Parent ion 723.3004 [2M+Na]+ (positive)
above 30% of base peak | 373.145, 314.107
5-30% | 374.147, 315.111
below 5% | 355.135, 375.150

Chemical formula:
C17H20F2N4O2
Assign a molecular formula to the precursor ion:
C34H40F4N8NaO4+
Which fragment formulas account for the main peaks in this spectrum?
373.145 C17H20F2N4NaO2+
Which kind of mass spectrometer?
Bruker timsTOF Pro 2
Which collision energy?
60 eV
CCS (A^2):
239.0
